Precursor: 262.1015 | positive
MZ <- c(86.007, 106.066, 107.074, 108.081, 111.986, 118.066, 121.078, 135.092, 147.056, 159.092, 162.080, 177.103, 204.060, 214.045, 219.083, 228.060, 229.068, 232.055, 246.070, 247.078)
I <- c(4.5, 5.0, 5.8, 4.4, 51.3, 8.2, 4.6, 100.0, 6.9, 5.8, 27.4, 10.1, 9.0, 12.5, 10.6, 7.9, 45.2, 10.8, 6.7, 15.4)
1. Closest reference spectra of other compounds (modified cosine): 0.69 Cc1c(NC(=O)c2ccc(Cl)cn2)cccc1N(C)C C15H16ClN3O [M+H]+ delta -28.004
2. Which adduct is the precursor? [M+H]+
3. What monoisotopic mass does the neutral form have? 261.0936
4. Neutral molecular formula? C13H15N3OS
5. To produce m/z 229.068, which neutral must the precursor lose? CH5O
6. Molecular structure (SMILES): Cc1c(NC(=O)c2cscn2)cccc1N(C)C
7. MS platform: Bruker timsTOF Pro 2
8. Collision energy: 40 eV
9. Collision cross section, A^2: 163.3
